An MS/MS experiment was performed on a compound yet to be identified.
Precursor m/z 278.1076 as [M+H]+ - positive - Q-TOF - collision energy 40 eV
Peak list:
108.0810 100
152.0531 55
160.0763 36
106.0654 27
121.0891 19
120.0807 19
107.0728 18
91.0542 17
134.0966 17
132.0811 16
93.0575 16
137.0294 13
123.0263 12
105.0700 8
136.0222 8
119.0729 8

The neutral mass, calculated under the [M+H]+ assumption, is 278.1076 - 1.0073 = 277.1003 Da.
Accurate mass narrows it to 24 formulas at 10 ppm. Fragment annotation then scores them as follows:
C6H14F3N5O4 +1.9 ppm, 84%
C9H16FN5O2S -2.0 ppm, 100%
C12H15N5OS +2.1 ppm, 100%
C10H20N3O2PS -3.8 ppm, 91%
C6H17F2N5O3S -6.1 ppm, 91%
Tied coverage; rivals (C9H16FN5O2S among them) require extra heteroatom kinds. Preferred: C12H15N5OS, +2.1 ppm, RDBE 8.
With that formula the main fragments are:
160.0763 C10H10NO+, loss of C2H6N4S
152.0531 C8H10NS+, loss of C4H6N4O
121.0891 C8H11N+, loss of C4H5N4OS
120.0807 C8H10N+, loss of C4H6N4OS
108.0810 C7H10N+, loss of C5H6N4OS
107.0728 C7H9N+, loss of C5H7N4OS
106.0654 C7H8N+, loss of C5H8N4OS
Which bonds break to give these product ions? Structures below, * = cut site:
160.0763 *CC(=O)Nc1cccc(C)c1C
121.0891 *Nc1cccc(C)c1C
120.0807 *Nc1cccc(C)c1C
Final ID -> Cc1cccc(NC(=O)CSc2nnnn2C)c1C | C12H15N5OS
